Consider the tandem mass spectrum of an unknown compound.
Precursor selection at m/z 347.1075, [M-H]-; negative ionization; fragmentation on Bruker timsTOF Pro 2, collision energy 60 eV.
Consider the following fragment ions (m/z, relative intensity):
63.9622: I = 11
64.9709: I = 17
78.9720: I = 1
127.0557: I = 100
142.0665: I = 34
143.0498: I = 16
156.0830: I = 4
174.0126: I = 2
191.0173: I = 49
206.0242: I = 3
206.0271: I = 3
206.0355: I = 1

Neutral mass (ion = [M-H]-): 347.1075 + 1.0073 = 348.1148 Da.
92 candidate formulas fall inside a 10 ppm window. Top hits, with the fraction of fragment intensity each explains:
C10H20N8O2S2 -0.8 ppm, 98%
C17H20N2O4S +1.1 ppm, 98%
C9H24N4O6S2 +3.0 ppm, 98%
In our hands C17H20N2O4S and C10H20N8O2S2 covered the product ions equally; we went with C17H20N2O4S (+1.1 ppm, RDBE 9).
Assign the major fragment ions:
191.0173 C10H7O2S-, loss of C7H12N2O2
127.0557 C10H7-, loss of C7H12N2O4S
64.9709 HO2S-, loss of C17H18N2O2
63.9622 O2S-, loss of C17H19N2O2
In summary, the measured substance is O=C(O)CCN1CCN(S(=O)(=O)c2ccc3ccccc3c2)CC1, of composition C17H20N2O4S.
